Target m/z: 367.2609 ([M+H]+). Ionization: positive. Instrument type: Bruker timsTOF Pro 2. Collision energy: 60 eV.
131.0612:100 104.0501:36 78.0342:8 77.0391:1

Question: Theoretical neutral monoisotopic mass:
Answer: 366.2532
Question: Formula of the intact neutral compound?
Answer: C21H30N6
Question: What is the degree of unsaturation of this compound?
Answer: 10
Question: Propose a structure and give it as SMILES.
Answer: Cn1cc(C2C(CN(C)Cc3cnn4ccccc34)CCCN2CC)cn1
